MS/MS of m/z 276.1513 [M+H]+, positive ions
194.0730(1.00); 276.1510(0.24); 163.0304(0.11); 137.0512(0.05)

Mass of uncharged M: 275.1434
Molecular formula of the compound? C15H18FN3O
Notes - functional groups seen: amide; benzene ring; imidazole; aryl fluoride
Identify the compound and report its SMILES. CN(C(=O)c1ccc2[nH]cnc2c1F)C1(C)CCCC1
Which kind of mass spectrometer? Bruker timsTOF Pro 2
Energy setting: 20 eV
Collision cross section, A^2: 161.7
